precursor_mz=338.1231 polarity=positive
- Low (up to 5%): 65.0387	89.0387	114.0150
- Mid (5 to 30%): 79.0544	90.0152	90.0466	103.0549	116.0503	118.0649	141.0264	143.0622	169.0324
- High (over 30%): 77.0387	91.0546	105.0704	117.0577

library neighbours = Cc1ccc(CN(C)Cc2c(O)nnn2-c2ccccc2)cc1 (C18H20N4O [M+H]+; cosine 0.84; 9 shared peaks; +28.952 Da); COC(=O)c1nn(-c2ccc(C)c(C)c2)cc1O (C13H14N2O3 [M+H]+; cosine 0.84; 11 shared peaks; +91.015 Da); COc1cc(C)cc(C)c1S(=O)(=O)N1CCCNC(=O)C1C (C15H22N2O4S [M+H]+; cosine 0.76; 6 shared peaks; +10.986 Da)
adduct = [M+H]+
formula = C15H14F3N5O
precursor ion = C15H15F3N5O+
smiles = c1cc(NCc2ccccc2COC)nn2c(C(F)(F)F)nnc12
instrument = Bruker timsTOF Pro 2
collision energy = 60 eV
ccs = 173.7
